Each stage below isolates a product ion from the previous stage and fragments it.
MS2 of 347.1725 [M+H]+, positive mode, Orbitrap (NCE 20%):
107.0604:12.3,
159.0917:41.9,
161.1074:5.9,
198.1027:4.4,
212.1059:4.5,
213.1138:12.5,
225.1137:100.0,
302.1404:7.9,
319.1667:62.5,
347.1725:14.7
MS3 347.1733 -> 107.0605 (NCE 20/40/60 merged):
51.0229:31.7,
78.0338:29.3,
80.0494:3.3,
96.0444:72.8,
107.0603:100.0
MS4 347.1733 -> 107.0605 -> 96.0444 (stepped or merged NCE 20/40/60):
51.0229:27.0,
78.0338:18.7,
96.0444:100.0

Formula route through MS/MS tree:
C18H19N8+ -(C12H12N6)-> C6H7N2+
{"formula": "C18H18N8", "smiles": "c1ccc(NCC2CCN(c3nc4ccccc4n4nnnc34)C2)nc1"}
